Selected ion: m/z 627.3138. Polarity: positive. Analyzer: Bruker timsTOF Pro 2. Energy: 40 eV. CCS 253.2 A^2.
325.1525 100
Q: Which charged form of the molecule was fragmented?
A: [2M+Na]+
Q: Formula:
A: C17H22N2O3
Q: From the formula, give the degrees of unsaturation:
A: 8
